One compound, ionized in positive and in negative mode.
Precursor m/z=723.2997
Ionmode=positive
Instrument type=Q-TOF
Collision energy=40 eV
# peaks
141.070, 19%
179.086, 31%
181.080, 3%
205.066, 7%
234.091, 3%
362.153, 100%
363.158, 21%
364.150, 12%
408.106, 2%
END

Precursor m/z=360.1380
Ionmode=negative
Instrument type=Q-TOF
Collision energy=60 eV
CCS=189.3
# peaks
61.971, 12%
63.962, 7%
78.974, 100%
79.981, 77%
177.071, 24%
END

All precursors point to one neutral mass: 361.1462 from 723.2997 as [2M+H]+, 361.1453 from 360.1380 as [M-H]-.
- Chemical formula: C18H23N3O3S
- Which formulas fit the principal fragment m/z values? from the [M-H]- precursor, 79.981 H2NO2S-; 78.974 HNO2S-; 63.962 O2S-; 61.971 NOS-
- Output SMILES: NS(=O)(=O)CC1CCN(C(=O)NCc2ccc3ccccc3c2)CC1
- Title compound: N-[(naphthalen-2-yl)methyl]-4-(sulfamoylmethyl)piperidine-1-carboxamide
